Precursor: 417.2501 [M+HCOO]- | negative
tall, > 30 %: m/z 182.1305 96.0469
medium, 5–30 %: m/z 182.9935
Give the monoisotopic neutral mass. 372.2525
Possible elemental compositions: C21H32N4O2 (-1.7 ppm), C17H28N10 (+5.5 ppm), C11H33FN10OS (-6.6 ppm); 25 CHNOPSFCl formulas within 10 ppm
Assigned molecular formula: C21H32N4O2
Give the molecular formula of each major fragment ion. 182.1305 C9H16N3O-; 96.0469 C5H6NO-
Unsaturation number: 8
What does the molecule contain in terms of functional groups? amide, tertiary amine, urea, benzene ring, piperazine
Name: N-[(4-tert-butylphenyl)methyl]-4-[(cyclopropylcarbamoyl)methyl]piperazine-1-carboxamide
SMILES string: CC(C)(C)c1ccc(CNC(=O)N2CCN(CC(=O)NC3CC3)CC2)cc1
Instrument: Bruker timsTOF Pro 2
CE: 40 eV
Collision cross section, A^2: 211.0
